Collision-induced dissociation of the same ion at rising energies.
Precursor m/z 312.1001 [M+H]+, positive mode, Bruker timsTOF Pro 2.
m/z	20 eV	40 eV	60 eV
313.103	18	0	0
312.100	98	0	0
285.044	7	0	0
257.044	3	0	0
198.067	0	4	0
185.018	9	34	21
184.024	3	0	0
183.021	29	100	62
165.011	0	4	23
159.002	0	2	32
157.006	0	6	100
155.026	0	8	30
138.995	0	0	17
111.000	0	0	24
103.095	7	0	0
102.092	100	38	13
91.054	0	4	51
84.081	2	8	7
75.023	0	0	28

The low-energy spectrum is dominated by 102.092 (C5H12NO+), the high-energy spectrum by 157.006 (C7H6ClO2+).
Fragmentation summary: 183.021 C9H8ClO2+; 165.011 C9H6ClO+; 157.006 C7H6ClO2+; 155.026 C8H8ClO+; 138.995 C7H4ClO+; 111.000 C6H4Cl+; 102.092 C5H12NO+; 91.054 C7H7+
What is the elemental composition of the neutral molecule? C15H18ClNO4
Deduced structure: CC1CN(C(=O)Cc2cc(Cl)c3c(c2)OCCO3)CCO1
